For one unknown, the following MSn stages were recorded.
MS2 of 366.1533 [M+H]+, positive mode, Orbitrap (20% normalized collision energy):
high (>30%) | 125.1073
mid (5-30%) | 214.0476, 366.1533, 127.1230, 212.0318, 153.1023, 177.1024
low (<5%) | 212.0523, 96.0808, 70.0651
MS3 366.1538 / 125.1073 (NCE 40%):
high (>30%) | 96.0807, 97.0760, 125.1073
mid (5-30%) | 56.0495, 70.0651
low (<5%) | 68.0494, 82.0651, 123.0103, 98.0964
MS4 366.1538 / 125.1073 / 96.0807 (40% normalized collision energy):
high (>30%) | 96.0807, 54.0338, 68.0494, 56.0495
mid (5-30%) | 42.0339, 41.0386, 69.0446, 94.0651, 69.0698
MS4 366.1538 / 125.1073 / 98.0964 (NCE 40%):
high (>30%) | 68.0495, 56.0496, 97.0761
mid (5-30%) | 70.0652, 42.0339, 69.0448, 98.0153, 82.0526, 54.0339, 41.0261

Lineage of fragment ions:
C17H19F3N5O+, minus C10H6F3N3O gives C7H13N2+, minus CH3N gives C6H10N+
C17H19F3N5O+, minus C10H6F3N3O gives C7H13N2+, minus CHN gives C6H12N+
FORMULA: C17H18F3N5O
SMILES: O=C(c1cn(-c2ccccc2C(F)(F)F)nn1)N1CCN2CCCC2C1
